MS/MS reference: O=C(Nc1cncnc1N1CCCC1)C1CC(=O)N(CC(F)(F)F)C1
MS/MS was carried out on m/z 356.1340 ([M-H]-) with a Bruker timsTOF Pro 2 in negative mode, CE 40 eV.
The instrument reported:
245.105|100
201.114|44
356.135|39
160.022|35
217.110|32
140.016|27
246.104|24
163.103|23
245.113|22
163.098|21
131.050|20
109.051|19
201.109|17
199.064|14
245.099|14
199.097|12
173.083|11
257.103|8
336.134|8
Collision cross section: 190.1
